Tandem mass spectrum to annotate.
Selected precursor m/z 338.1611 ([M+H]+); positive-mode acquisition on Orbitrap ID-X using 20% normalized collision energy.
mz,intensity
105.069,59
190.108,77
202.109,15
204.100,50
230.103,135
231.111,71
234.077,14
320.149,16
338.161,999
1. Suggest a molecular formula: C18H19N5O2
2. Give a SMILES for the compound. Cc1cc(C)n(-c2cc(NC(=O)COc3ccccc3C)ncn2)n1
